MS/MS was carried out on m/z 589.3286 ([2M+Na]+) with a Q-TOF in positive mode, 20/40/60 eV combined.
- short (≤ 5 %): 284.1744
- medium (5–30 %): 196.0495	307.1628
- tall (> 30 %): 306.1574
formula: C17H21N3O
fragments: 306.1574 C17H21N3NaO+, 196.0495 C11H6N3O+
groups: amide; benzene ring; imidazole
smiles: CC(C)C1N(C(=O)c2cccc3[nH]cnc23)CC12CCC2
